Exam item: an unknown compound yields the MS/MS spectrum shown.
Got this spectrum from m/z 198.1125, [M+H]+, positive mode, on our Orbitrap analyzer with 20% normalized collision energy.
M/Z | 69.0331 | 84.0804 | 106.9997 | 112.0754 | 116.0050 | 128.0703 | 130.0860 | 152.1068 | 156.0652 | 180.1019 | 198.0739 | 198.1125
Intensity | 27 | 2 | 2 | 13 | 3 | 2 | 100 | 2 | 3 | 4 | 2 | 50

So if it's [M+H]+, the molecule itself is 198.1125 - 1.0073 = 197.1052 Da.
The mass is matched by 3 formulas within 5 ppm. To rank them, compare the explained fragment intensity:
C10H15NO3 +0.2 ppm, 97%
C8H17F2NS +1.3 ppm, 3%
C5H16ClN5O +4.5 ppm, 0%
Flag: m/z 130.0860 has no C8H17F2NS-derived formula; C10H15NO3 gives C6H12NO2+.
Best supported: C10H15NO3, mass error +0.2 ppm, RDBE 4.
MS2 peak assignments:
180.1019 C10H14NO2+, loss of water (H2O)
130.0860 C6H12NO2+, loss of C4H4O
112.0754 C6H10NO+, loss of C4H6O2
69.0331 C4H5O+, loss of C6H11NO2
Matched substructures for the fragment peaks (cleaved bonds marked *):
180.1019 *C(=O)C1CCN(C(=O)C2CC2)CC1
130.0860 *N1CCC(C(=O)O)CC1
69.0331 *C(=O)C1CC1
We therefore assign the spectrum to O=C(O)C1CCN(C(=O)C2CC2)CC1, a compound of formula C10H15NO3.
